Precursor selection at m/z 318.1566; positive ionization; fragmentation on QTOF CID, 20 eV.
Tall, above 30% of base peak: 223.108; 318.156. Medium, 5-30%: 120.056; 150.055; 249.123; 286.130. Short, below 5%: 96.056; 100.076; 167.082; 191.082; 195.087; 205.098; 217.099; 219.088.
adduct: [M+H]+
neutral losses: CH4O (methanol) to 286.130
formula: C15H19N5O3
smiles: COC1CC(c2ncn[nH]2)N(C(=O)c2coc(CC3CC3)n2)C1
